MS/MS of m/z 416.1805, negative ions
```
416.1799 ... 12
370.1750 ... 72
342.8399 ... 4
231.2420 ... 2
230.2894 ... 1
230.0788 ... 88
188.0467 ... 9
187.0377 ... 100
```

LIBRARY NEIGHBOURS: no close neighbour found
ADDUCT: [M+HCOO]-
CANDIDATE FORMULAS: C18H24F3N3O2 (+0.6 ppm), C16H29N5OS2 (+2.5 ppm), C17H32Cl2FNO2 (+7.8 ppm); 57 CHNOPSFCl formulas within 10 ppm
FORMULA: C18H24F3N3O2
NEUTRAL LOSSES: CH2O2 (formic acid from the adduct) to 370.1750
NAME: N-[(piperidin-3-yl)methyl]-2-[4-(trifluoromethyl)phenyl]morpholine-4-carboxamide
SMILES: O=C(NCC1CCCNC1)N1CCOC(c2ccc(C(F)(F)F)cc2)C1
INSTRUMENT: Bruker timsTOF Pro 2
COLLISION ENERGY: 20 eV
CCS: 211.6
